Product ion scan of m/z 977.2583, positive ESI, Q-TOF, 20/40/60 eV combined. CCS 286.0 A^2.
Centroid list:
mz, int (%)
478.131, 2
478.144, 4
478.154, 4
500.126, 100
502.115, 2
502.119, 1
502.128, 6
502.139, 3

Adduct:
[2M+Na]+
Based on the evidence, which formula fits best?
C25H23N3O5S
